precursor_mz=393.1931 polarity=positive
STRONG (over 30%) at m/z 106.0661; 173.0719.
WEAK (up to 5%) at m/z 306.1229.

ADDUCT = [M+H]+
CANDIDATE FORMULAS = C19H31ClF2N2S (-1.6 ppm), C22H24N4O3 (+2.5 ppm), C13H31Cl2FN6O2 (-2.9 ppm); 91 CHNOPSFCl formulas within 10 ppm
FORMULA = C22H24N4O3
SMILES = Cn1nc(CC(=O)Nc2ccc(CN3CCOCC3)cc2)c2ccccc2c1=O
INSTRUMENT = Bruker timsTOF Pro 2
COLLISION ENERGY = 40 eV
CCS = 181.5
